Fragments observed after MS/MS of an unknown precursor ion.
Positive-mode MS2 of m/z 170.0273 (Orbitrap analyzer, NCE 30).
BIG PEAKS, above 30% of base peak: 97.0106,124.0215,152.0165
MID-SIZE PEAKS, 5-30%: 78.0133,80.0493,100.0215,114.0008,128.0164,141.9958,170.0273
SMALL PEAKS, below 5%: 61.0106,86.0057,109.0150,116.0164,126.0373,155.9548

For [M+H]+ the neutral molecule weighs 170.0273 - 1.0073 = 169.0200.
Considering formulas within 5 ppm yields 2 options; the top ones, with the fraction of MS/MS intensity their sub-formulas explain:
C5HF2N5 +0.1 ppm, 0%
C7H7NO2S +1.6 ppm, 98%
Under C7H7NO2S, m/z 124.0215 reads as C6H6NS+; under C5HF2N5 it has no valid formula.
In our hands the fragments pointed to C7H7NO2S: +1.6 ppm, RDBE 5.
Peak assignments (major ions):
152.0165 C7H6NOS+, loss of water (H2O)
141.9958 C5H4NO2S+, loss of ethylene (C2H4)
124.0215 C6H6NS+, loss of formic acid (or H2O + CO) (CH2O2)
114.0008 C4H4NOS+, loss of C3H4O
100.0215 C4H6NS+, loss of C3H2O2
Cleavage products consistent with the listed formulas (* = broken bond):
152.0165 *C(=O)c1scnc1C1CC1
141.9958 *C(*)c1ncsc1C(=O)O
124.0215 *c1scnc1C1CC1
114.0008 *C(=O)c1scnc1*
Best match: O=C(O)c1scnc1C1CC1 [C7H7NO2S]
